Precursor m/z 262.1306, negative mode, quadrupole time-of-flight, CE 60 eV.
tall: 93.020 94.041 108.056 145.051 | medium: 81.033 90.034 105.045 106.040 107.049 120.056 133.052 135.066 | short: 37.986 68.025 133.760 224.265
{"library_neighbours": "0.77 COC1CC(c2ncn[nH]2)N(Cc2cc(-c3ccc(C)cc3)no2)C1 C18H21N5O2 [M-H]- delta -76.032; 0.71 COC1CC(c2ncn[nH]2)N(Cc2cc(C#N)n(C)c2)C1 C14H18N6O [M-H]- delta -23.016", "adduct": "[M-H]-", "formula": "C12H17N5O2", "precursor_ion": "C12H16N5O2-", "fragments": "145.051 C7H5N4-; 135.066 C6H7N4-; 120.056 C6H6N3-; 108.056 C5H6N3-; 105.045 C6H5N2-; 94.041 C4H4N3-; 93.020 C3HN4-; 81.033 C5H5O-", "smiles": "COC1CC(c2ncn[nH]2)N(Cc2cc(C)no2)C1"}
